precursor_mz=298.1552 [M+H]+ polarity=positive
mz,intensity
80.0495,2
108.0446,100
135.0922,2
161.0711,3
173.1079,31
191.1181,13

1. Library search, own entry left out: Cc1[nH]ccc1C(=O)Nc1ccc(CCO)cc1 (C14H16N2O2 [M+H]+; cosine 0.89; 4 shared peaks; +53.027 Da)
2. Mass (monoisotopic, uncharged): 297.1477
3. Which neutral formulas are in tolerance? C8H21FN7O2P (+0.3 ppm), C17H19N3O2 (+0.7 ppm), C13H25ClFNO3 (-9.3 ppm); 23 CHNOPSFCl formulas within 10 ppm
4. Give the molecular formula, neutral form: C17H19N3O2
5. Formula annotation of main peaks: 191.1181 C11H15N2O+, 173.1079 C11H13N2+, 161.0711 C9H9N2O+, 108.0446 C6H6NO+
6. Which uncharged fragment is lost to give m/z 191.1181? C6H5NO
7. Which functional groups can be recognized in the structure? amide; lactam; benzene ring
8. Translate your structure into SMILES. Cc1cc[nH]c1C(=O)N1CC(C)C(=O)N(C)c2ccccc21
9. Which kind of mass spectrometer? Bruker timsTOF Pro 2
10. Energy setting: 20 eV
11. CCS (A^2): 165.3
